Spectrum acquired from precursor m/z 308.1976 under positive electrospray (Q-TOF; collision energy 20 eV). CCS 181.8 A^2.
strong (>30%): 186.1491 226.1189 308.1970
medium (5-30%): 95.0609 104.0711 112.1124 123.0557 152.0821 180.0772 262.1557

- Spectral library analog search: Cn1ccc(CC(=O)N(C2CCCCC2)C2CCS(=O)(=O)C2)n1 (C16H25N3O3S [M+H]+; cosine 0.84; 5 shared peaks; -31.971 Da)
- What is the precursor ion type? [M+H]+
- Assigned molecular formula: C16H25N3O3
- Groups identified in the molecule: ester, amide, pyrazole
- Annotated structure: CCOC(=O)CN(C(=O)Cc1cnn(C)c1)C1CCCCC1
